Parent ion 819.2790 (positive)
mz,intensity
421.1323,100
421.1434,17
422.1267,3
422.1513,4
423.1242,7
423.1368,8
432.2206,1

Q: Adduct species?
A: [2M+Na]+
Q: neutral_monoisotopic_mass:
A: 398.1446
Q: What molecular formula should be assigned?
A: C17H26N4O3S2
Q: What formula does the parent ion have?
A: C34H52N8NaO6S4+
Q: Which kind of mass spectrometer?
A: Bruker timsTOF Pro 2
Q: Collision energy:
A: 20 eV
Q: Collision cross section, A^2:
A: 290.1
